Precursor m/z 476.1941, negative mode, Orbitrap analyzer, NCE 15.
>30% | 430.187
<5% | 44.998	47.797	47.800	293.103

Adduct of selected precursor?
[M+HCOO]-
Neutral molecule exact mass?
431.1957
Identify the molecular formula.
C24H25N5O3
Which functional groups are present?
amide, benzene ring, piperidine, pyrazole
Output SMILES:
C=CC(=O)N1CCCC(n2nc(-c3ccc(Oc4ccccc4)cc3)c(C(N)=O)c2N)C1
Q: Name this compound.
Btk inhibitor 2
